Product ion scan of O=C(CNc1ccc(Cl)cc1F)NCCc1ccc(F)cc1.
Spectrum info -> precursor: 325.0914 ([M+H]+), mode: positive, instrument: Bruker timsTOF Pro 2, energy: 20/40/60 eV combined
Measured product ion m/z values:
+++ (>30%): m/z 123.0601 [C8H8F+]	140.0874 [C8H11FN+]	158.0173 [C7H6ClFN+]
++ (5-30%): m/z 102.0341 [C7H4N+]	103.0546 [C8H7+]	111.0000 [C6H4Cl+]	325.0921 [C16H16ClF2N2O+]
+ (<5%): m/z 75.0228 [C6H3+]	77.0385 [C6H5+]	129.9983 [C6H4ClF+]	138.0106 [C7H5ClN+]
